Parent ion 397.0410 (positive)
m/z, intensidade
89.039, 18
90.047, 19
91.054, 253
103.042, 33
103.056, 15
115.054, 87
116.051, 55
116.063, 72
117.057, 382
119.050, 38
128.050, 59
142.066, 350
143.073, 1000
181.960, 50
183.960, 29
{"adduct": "[M+H]+", "neutral_mass": "396.0334", "formula": "C17H13BrN6O", "fragments": "91.054 C7H7+", "groups": "benzene ring, aryl bromide", "smiles": "c1(Cn2nnc(-c3ccc(Br)cc3)n2)noc(-c2ccc(C)cc2)n1", "instrument": "Bruker timsTOF Pro 2", "collision_energy": "60 eV", "ccs": "194.3"}
